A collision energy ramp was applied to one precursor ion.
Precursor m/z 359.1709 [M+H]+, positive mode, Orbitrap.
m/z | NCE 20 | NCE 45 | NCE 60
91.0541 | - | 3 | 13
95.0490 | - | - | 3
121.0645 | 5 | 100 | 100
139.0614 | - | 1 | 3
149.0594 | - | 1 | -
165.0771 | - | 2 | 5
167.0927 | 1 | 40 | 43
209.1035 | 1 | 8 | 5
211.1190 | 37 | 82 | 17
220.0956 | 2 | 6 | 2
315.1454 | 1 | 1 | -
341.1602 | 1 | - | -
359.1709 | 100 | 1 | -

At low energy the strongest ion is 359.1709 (C18H23N4O4+), but at high energy 121.0645 (C8H9O+) outgrows it.
What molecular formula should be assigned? C18H22N4O4
Annotated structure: COc1cccc(CC(=O)Nc2cnn(C)c(=O)c2N2CCOCC2)c1
